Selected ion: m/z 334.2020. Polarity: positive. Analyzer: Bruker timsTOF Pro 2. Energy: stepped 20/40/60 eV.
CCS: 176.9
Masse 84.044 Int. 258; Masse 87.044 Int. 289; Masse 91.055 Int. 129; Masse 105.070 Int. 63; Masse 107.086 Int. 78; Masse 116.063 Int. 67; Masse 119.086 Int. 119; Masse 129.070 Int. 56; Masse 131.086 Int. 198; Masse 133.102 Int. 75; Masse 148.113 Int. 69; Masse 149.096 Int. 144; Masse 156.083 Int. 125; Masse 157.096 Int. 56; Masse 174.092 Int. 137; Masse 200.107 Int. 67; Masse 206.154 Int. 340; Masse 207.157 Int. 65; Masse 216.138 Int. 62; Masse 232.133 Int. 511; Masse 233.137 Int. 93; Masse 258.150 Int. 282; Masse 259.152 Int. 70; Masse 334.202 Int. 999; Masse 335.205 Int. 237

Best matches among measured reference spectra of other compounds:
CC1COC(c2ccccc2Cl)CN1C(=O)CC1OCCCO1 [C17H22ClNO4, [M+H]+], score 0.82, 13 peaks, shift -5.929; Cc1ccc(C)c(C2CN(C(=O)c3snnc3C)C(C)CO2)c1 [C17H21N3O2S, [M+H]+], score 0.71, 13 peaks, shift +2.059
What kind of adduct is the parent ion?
[M+H]+
Possible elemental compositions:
C12H27N7O2S (+0.1 ppm), C12H24F5N5 (-1.4 ppm), C19H27NO4 (+2.1 ppm), C9H25F2N7O4 (+3.3 ppm), C13H28N5O3P (+5.2 ppm); 20 CHNOPSFCl formulas within 10 ppm
What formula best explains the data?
C19H27NO4
Parent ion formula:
C19H28NO4+
Which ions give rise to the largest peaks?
232.133 C14H18NO2+, 206.154 C13H20NO+, 87.044 C4H7O2+
Notable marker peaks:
91.055 = benzyl/tropylium
Structure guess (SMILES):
Cc1ccc(C)c(C2CN(C(=O)CC3OCCCO3)C(C)CO2)c1
Library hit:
1-[2-(2,5-dimethylphenyl)-5-methylmorpholin-4-yl]-2-(1,3-dioxan-2-yl)ethan-1-one
